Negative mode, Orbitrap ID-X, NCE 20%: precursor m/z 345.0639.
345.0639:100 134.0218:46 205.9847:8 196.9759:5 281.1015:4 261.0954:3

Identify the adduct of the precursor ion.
[M-H]-
So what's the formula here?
C13H13F3N4O2S
What's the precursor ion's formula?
C13H12F3N4O2S-
Formula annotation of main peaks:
134.0218 C5H3F3N-
Inferred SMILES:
O=S(=O)(Nc1cnc(CC2CC2)nc1)c1c[nH]c(C(F)(F)F)c1
